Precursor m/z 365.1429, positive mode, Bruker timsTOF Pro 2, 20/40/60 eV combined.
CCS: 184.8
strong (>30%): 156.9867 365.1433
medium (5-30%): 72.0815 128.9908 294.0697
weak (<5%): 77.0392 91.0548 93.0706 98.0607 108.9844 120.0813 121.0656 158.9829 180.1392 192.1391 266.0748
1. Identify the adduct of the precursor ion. [M+H]+
2. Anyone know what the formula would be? C19H22ClFN2O2
3. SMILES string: O=C(c1ccc(Cl)c(F)c1)N1CCC2(CC1)CC2C(=O)N1CCCC1
